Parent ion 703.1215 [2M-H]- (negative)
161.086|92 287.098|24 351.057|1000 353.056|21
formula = C16H17ClN2O3S
smiles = CCCC(=O)Nc1cccc(S(=O)(=O)Nc2cccc(Cl)c2)c1
name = N-{3-[(3-chlorophenyl)sulfamoyl]phenyl}butanamide
instrument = Bruker timsTOF Pro 2
collision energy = 20/40/60 eV combined
ccs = 253.5
